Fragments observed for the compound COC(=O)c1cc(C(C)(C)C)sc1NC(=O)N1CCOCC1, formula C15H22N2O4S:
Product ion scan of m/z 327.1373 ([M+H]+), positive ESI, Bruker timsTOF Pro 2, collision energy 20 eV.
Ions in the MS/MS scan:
**above 30% of base peak** 240.070 [C11H14NO3S+], 295.112 [C14H19N2O3S+]
**5-30%** 88.077 [C4H10NO+], 114.056 [C5H8NO2+], 208.044 [C10H10NO2S+], 327.138 [C15H23N2O4S+]
Collision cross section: 181.0
